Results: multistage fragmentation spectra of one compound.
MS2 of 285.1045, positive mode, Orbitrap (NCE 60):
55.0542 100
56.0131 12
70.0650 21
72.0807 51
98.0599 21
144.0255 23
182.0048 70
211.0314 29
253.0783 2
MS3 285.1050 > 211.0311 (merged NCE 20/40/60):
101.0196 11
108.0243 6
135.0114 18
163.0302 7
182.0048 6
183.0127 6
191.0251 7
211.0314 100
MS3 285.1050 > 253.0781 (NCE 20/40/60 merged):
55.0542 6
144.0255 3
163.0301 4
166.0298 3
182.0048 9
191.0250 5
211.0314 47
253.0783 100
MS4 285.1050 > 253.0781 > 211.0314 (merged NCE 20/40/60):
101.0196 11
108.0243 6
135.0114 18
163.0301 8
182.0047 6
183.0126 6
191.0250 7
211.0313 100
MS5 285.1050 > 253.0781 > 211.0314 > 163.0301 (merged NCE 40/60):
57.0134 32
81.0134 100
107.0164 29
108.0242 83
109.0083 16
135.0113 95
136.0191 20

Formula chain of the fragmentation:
C13H15F2N2O3+ -(C4H10O)-> C9H5F2N2O2+
C13H15F2N2O3+ -(CH4O)-> C12H11F2N2O2+ -(C3H6)-> C9H5F2N2O2+ -(CHFO)-> C8H4FN2O+
1. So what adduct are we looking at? [M+H]+
2. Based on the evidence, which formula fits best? C13H14F2N2O3
3. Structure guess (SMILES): COC(=O)c1c(F)ccc(NC(=O)N2CCCC2)c1F
